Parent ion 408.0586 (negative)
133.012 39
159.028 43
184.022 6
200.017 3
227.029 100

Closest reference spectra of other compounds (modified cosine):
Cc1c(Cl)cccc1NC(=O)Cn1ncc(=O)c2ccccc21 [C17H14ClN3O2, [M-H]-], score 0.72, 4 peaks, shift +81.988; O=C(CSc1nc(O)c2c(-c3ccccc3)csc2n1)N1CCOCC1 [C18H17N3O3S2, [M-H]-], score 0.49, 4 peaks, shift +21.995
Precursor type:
[M-H]-
Suggest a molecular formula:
C21H16ClN3O2S
What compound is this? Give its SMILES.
s1cc(-c2ccccc2)c2c(=O)n(CC(=O)Nc3cc(Cl)ccc3C)cnc12
Any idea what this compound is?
N-(5-chloro-2-methylphenyl)-2-{4-oxo-5-phenyl-3H,4H-thieno[2,3-d]pyrimidin-3-yl}acetamide
MS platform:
Bruker timsTOF Pro 2
CE:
60 eV
CCS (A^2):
200.6
